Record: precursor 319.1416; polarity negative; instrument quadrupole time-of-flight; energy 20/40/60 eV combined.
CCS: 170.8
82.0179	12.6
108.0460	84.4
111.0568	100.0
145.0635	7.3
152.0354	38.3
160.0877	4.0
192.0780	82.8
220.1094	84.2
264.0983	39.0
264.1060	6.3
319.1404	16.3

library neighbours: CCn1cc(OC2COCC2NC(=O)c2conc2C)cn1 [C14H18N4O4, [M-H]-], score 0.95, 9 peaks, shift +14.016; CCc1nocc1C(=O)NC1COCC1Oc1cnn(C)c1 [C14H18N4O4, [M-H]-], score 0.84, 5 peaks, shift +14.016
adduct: [M-H]-
candidate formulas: C15H20N4O4 (+1.3 ppm), C15H28O3S2 (+2.8 ppm), C18H19F3N2 (-3.6 ppm); 31 CHNOPSFCl formulas within 10 ppm
formula: C15H20N4O4
fragments: 192.0780 C9H10N3O2-; 160.0877 C9H10N3-; 152.0354 C7H6NO3-; 111.0568 C5H7N2O-; 108.0460 C6H6NO-; 82.0179 C3H2N2O-
smiles: N(C(=O)c1conc1CC)C1COCC1Oc1cnn(CC)c1
